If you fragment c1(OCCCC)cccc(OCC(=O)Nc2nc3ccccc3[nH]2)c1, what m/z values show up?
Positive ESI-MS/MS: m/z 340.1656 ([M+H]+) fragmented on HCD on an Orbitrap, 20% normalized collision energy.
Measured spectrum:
HIGH (>30%): 340.1651
MID (5-30%): 134.0707 / 146.0707
LOW (<5%): 174.0658
